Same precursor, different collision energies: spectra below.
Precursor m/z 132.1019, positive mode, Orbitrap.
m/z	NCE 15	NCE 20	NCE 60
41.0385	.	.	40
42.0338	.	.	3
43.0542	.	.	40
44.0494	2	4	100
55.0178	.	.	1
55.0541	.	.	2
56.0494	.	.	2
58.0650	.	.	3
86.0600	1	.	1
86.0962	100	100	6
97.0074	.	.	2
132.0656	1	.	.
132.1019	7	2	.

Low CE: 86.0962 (C5H12N+) most intense. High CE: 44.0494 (C2H6N+) most intense.
1. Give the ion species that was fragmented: [M+H]+
2. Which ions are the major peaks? 86.0962 C5H12N+; 44.0494 C2H6N+; 43.0542 C3H7+; 41.0385 C3H5+
3. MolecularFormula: C6H13NO2
4. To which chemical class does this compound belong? Amino acids, peptides, and analogues
5. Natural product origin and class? Amino acids and Peptides; Small peptides
6. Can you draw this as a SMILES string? CC(C)CC(N)C(=O)O
